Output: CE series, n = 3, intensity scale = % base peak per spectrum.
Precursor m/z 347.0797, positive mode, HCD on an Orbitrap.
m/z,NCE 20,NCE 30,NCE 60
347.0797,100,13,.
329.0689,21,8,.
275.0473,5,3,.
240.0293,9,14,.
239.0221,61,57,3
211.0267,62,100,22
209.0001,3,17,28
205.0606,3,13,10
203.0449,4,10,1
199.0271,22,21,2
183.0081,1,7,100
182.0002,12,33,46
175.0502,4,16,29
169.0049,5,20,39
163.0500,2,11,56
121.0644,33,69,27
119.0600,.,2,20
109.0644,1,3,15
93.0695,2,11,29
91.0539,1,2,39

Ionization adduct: [M+H]+. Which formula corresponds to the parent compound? C17H15ClN2O4. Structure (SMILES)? Cc1ccc(OCC(=O)NN=Cc2cc3c(cc2Cl)OCO3)cc1.
